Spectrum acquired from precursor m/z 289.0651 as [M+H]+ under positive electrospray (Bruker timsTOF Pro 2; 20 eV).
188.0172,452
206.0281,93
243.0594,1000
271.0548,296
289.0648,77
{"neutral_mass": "288.0569", "formula": "C14H12N2O3S", "fragments": "271.0548 C14H11N2O2S+; 243.0594 C13H11N2OS+; 188.0172 C10H6NOS+", "smiles": "O=C(NC1(C(=O)O)CC1)c1csc(-c2ccccc2)n1"}
